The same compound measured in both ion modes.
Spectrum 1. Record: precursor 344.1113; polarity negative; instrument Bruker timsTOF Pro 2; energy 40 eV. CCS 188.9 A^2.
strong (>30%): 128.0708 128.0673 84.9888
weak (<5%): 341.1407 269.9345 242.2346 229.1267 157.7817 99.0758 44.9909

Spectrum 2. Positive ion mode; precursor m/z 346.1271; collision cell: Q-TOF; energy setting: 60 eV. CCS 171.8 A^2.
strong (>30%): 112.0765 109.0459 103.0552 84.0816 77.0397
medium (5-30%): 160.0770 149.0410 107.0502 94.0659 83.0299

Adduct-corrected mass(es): 345.1186 from 344.1113 as [M-H]-, 345.1198 from 346.1271 as [M+H]+.
FORMULA: C16H18F3NO4
FRAGMENTS: from the [M+H]+ precursor, 112.0765 C6H10NO+, 84.0816 C5H10N+
SMILES: O=C(O)C1CCN(C(=O)CCc2ccccc2OC(F)(F)F)CC1
